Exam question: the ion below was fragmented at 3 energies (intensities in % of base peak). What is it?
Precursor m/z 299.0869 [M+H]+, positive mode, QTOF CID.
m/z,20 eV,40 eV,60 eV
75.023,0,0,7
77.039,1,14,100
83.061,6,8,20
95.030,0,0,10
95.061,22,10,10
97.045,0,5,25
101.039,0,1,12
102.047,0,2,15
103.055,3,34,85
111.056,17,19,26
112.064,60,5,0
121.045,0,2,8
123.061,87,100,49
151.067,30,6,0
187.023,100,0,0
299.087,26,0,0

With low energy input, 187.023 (C8H8FO2S+) is the prominent product ion; with high energy input, 77.039 (C6H5+) is.
FRAGMENTS	187.023 C8H8FO2S+, 123.061 C8H8F+, 112.064 C5H8N2O+, 111.056 C5H7N2O+, 103.055 C8H7+, 101.039 C8H5+, 83.061 C4H7N2+, 77.039 C6H5+
FORMULA	C13H15FN2O3S
SMILES	Cc1cc(S(=O)(=O)NCCc2cnoc2)cc(C)c1F
